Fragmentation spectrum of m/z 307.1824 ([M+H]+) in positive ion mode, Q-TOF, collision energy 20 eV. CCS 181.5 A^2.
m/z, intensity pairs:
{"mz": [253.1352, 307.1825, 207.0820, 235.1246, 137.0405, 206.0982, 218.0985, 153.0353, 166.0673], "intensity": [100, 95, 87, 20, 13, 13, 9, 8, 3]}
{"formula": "C17H23FN2O2", "smiles": "NCC1CCN(C(=O)c2ccc(F)c(COCC3CC3)c2)C1"}
